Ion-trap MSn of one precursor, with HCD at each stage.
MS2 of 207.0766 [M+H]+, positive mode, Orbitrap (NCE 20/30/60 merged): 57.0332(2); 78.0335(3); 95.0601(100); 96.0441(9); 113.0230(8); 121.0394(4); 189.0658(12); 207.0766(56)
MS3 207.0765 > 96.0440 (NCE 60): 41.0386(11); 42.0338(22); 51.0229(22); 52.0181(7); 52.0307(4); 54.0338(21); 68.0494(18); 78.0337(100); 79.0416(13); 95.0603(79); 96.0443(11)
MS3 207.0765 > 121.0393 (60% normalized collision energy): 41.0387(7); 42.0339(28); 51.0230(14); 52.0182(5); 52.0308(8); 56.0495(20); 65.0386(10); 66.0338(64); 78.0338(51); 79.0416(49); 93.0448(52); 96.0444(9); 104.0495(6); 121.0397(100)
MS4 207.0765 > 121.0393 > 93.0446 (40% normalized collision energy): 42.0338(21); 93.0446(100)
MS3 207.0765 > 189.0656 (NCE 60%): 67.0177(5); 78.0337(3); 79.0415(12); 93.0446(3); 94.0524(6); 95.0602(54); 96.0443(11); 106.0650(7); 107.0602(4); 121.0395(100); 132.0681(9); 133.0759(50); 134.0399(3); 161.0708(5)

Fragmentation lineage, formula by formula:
C10H11N2O3+ -(C5H5NO2)-> C5H6NO+
C10H11N2O3+ -(C4H6O2)-> C6H5N2O+ -(CO)-> C5H5N2+
C10H11N2O3+ -(H2O)-> C10H9N2O2+
Empirical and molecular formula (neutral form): C10H10N2O3. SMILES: O=C(O)C1CC1C(=O)Nc1ccncc1.
